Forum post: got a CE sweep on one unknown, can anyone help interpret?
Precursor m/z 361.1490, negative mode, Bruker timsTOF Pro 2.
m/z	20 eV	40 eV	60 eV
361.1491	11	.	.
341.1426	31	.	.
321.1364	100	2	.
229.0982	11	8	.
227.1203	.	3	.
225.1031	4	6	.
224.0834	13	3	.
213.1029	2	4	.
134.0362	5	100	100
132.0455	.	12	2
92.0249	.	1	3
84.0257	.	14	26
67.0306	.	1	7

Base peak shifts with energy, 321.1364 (C18H17N4O2-) first, then 134.0362 (C6H4N3O-) at the top of the ramp.
1. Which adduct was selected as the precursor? [M-H]-
2. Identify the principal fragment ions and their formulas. 341.1426 C18H18FN4O2-; 321.1364 C18H17N4O2-; 229.0982 C13H13N2O2-; 224.0834 C13H10N3O-; 134.0362 C6H4N3O-; 132.0455 C8H6NO-
3. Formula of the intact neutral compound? C18H20F2N4O2
4. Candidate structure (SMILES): Cc1ccc(C(=O)NCC2CC2)cc1NC(=O)c1ccnn1CC(F)F
5. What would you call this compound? N-{5-[(cyclopropylmethyl)carbamoyl]-2-methylphenyl}-1-(2,2-difluoroethyl)-1H-pyrazole-5-carboxamide
